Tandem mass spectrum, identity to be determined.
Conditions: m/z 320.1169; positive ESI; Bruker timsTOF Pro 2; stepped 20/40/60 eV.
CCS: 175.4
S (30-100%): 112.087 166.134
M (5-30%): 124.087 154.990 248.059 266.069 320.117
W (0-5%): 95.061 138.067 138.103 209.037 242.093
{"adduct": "[M+H]+", "neutral_mass": "319.1088", "precursor_ion": "C16H19ClN3O2+", "fragments": "266.069 C12H13ClN3O2+, 248.059 C12H11ClN3O+, 209.037 C11H10ClO2+, 154.990 C7H4ClO2+, 112.087 C5H10N3+", "formula": "C16H18ClN3O2", "smiles": "Cc1n[nH]c(NC(=O)c2c(Cl)cccc2OCC2CC2)c1C"}
